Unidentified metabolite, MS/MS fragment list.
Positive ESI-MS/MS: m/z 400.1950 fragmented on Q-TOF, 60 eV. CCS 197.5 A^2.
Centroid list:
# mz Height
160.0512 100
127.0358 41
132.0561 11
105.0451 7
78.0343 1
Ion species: [M+H]+
Which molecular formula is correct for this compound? C21H23F2N5O
Putative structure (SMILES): CCC(c1ccc(F)cc1F)N1CCN(C(=O)c2cnn3ccc(C)nc23)CC1
